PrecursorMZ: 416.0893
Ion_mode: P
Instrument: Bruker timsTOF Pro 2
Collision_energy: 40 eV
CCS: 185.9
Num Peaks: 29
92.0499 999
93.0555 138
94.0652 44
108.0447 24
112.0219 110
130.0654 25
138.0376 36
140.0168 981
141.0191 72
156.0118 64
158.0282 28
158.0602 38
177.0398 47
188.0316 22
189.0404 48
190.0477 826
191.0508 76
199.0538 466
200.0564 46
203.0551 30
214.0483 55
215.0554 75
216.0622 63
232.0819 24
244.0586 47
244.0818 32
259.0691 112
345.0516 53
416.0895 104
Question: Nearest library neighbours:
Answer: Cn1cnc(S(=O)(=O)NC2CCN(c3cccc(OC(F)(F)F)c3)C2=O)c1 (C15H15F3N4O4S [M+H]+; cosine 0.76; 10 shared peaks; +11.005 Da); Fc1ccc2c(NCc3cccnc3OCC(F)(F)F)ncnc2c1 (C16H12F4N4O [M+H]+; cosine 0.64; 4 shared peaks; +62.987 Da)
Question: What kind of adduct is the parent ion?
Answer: [M+H]+
Question: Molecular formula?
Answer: C17H16F3N3O4S
Question: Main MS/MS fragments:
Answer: 259.0691 C11H10F3N2O2+; 199.0538 C8H11N2O2S+; 190.0477 C8H7F3NO+; 140.0168 C6H6NOS+; 92.0499 C6H6N+
Question: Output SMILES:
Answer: Cc1ccc(S(=O)(=O)NC2CCN(c3cccc(OC(F)(F)F)c3)C2=O)cn1
Question: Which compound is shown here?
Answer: 6-methyl-N-{2-oxo-1-[3-(trifluoromethoxy)phenyl]pyrrolidin-3-yl}pyridine-3-sulfonamide
